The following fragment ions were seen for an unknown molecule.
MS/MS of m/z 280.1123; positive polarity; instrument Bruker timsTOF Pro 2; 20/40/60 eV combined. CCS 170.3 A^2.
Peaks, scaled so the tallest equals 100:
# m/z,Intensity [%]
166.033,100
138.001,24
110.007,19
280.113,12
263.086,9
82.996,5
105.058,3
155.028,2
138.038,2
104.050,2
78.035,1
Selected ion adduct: [M+H]+. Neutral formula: C13H17N3O2S. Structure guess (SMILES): S(CC)c1ccc(C(=O)NC2CCC(=O)NC2)cn1.
